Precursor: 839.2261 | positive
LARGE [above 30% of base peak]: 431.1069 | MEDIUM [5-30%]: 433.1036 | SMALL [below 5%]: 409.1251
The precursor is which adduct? [2M+Na]+. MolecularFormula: C19H24N2O4S2. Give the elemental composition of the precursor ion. C38H48N4NaO8S4+. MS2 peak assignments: 431.1069 C19H24N2NaO4S2+. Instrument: Bruker timsTOF Pro 2. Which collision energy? stepped 20/40/60 eV. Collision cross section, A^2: 285.4.
